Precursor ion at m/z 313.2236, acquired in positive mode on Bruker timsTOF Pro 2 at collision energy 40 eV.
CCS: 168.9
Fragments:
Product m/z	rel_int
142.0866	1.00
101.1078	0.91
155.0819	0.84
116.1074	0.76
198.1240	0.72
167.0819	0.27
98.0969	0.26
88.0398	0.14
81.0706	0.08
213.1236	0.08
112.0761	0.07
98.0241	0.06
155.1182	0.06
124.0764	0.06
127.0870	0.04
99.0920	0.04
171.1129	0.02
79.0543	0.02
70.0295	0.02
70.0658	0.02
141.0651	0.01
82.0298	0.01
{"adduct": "[M+H]+", "formula": "C15H28N4O3", "smiles": "CN1CCN(C(=O)CCNC(=O)N2CCCC(CO)C2)CC1"}
